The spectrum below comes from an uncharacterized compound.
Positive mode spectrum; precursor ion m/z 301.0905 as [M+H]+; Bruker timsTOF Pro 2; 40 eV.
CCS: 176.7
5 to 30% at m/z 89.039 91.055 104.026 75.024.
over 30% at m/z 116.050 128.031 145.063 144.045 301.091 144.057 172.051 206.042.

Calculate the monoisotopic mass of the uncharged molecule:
300.0823
Elemental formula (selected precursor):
C15H11F2N4O+
Main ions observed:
172.051 C9H6N3O+, 128.031 C6H4F2N+
Determine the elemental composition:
C15H10F2N4O
What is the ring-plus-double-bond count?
12
Proposed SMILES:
n1nccn1-c1cccc(C(=O)Nc2ccc(F)cc2F)c1
